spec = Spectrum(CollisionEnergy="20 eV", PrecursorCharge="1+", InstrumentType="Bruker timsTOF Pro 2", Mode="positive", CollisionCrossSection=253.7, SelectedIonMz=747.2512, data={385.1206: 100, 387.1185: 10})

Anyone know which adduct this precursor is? [2M+Na]+. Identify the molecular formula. C18H20ClFN4O.
